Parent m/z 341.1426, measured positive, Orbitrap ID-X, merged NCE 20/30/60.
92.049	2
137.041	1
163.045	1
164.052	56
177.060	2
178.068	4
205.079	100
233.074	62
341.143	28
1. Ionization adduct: [M+H]+
2. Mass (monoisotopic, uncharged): 340.1358
3. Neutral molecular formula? C18H20N4OS
4. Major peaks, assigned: 233.074 C12H13N2OS+; 205.079 C11H13N2S+; 164.052 C9H10NS+
5. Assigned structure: Cc1ccc(C)c2sc(N(C)CC(=O)NCc3cccnc3)nc12
